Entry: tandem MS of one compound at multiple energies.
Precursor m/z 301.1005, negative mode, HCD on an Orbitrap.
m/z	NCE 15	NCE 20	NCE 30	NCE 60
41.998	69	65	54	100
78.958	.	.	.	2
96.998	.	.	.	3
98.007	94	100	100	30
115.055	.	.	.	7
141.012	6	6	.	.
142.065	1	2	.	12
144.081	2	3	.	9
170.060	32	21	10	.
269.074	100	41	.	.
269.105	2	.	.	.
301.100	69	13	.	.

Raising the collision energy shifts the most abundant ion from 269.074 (C15H13N2OS-) to 41.998 (CNO-).
Adduct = [M-H]-
Fragments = 269.074 C15H13N2OS-; 170.060 C11H8NO-; 142.065 C10H8N-; 98.007 C4H4NS-; 41.998 CNO-
Formula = C16H18N2O2S
Smiles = COC1(CNC(=O)Nc2cccs2)Cc2ccccc2C1
